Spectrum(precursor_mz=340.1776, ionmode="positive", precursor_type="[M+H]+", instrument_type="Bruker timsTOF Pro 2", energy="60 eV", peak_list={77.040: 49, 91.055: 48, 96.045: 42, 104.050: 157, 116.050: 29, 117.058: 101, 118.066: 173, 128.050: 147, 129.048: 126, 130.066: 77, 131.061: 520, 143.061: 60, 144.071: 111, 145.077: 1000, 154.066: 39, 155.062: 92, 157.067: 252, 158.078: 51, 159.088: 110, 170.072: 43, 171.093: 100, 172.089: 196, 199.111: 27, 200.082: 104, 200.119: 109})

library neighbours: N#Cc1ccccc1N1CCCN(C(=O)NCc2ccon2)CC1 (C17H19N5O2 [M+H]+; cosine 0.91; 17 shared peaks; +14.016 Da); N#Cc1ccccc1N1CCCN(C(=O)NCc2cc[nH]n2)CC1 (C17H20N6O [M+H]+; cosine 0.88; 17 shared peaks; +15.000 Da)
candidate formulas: C18H21N5O2 (+2.4 ppm), C17H26ClN3O2 (-3.0 ppm), C12H26ClN5O4 (+8.8 ppm), C11H26N5O5P (+9.3 ppm); 33 CHNOPSFCl formulas within 10 ppm
formula: C18H21N5O2
precursor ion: C18H22N5O2+
fragments: 172.089 C10H10N3+; 145.077 C9H9N2+; 131.061 C8H7N2+
smiles: Cc1cc(CNC(=O)N2CCCN(c3ccccc3C#N)CC2)no1
